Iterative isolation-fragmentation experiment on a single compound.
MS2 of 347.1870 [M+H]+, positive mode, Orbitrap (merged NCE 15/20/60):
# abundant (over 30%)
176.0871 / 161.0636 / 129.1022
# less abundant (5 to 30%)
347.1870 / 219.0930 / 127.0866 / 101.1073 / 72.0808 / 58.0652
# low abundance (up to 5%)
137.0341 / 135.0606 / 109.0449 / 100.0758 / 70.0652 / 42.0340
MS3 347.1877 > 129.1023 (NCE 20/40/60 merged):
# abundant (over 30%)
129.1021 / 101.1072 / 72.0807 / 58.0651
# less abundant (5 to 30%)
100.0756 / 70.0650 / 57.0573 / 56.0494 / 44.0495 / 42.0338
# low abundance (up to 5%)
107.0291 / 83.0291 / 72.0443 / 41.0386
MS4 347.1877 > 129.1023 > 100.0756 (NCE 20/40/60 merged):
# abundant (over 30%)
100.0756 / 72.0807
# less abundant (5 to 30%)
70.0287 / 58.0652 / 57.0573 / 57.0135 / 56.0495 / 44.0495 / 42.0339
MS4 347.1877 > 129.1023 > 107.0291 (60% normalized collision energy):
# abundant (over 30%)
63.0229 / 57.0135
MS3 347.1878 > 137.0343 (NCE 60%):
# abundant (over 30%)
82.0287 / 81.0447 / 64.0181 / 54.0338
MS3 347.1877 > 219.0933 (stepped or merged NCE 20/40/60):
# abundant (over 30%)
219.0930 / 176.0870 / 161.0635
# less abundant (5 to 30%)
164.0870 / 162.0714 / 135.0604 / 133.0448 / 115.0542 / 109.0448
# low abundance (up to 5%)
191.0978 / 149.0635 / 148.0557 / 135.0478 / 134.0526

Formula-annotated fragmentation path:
C18H24FN4O2+ -(C12H11FN2O)-> C6H13N2O+ -(CH3N)-> C5H10NO+
C18H24FN4O2+ -(C12H19FN2)-> C6H5N2O2+
C18H24FN4O2+ -(C6H12N2O)-> C12H12FN2O+
1. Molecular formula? C18H23FN4O2
2. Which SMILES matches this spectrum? c12ccc(F)cc1n(C)cc2CCNC(=O)N1CC(=O)N(C)C(C)C1
